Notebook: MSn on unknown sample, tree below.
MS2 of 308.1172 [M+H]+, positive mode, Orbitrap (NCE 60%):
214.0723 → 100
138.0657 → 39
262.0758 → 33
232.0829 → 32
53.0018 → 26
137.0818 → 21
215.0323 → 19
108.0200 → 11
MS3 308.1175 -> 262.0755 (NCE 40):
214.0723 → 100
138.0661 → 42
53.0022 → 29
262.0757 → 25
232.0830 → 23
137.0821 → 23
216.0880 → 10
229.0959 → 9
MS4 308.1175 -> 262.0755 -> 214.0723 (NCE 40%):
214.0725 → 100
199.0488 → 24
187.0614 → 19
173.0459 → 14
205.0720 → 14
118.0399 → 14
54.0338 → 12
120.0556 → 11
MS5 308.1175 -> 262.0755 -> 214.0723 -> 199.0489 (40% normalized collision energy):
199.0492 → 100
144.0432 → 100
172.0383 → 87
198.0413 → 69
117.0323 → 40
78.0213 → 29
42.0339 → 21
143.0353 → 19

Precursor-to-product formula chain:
C13H18N5O2S+ -(C2H6O)-> C11H12N5OS+ -(CH4S)-> C10H8N5O+ -(CH3)-> C9H5N5O+
Question: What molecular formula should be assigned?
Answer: C13H17N5O2S
Question: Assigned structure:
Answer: CCOC(=O)c1cnc(SC)nc1Nc1cc(C)nn1C
